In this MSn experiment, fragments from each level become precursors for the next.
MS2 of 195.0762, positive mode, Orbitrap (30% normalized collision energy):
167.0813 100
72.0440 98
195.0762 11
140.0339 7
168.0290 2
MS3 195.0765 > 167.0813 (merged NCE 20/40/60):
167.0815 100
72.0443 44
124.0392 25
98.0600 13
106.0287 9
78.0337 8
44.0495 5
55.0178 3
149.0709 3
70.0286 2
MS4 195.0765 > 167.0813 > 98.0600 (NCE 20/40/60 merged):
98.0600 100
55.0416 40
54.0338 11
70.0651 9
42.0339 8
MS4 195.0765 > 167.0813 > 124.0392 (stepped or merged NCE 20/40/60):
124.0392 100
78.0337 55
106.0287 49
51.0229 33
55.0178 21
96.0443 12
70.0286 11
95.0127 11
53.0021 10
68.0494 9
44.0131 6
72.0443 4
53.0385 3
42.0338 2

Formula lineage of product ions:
C9H11N2O3+ -(CO)-> C8H11N2O2+ -(C2H5N)-> C6H6NO2+
1. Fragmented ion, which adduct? [M+H]+
2. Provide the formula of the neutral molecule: C9H10N2O3
3. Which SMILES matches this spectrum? CN(C)C(=O)c1ccc(C(=O)O)nc1
